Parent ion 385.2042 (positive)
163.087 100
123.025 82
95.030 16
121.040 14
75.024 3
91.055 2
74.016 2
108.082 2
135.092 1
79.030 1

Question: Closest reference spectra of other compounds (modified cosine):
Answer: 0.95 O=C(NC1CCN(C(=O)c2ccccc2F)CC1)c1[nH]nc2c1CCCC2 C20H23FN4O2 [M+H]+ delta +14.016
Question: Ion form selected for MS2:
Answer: [M+H]+
Question: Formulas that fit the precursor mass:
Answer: C12H27F2N8O2P (+1.7 ppm), C21H25FN4O2 (+2.0 ppm), C18H31F3O3S (+6.0 ppm), C16H34ClN2O4P (+6.4 ppm), C12H29ClN8O4 (-8.1 ppm); 68 CHNOPSFCl formulas within 10 ppm
Question: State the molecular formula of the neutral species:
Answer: C21H25FN4O2
Question: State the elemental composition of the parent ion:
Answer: C21H26FN4O2+
Question: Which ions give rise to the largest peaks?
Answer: 163.087 C9H11N2O+, 123.025 C7H4FO+, 95.030 C6H4F+
Question: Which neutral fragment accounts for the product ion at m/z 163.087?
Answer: C12H15FN2O
Question: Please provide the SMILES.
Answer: CC1CCc2n[nH]c(C(=O)NC3CCN(C(=O)c4ccccc4F)CC3)c2C1
Question: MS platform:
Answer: Bruker timsTOF Pro 2
Question: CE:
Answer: 60 eV
Question: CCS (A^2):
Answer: 191.9
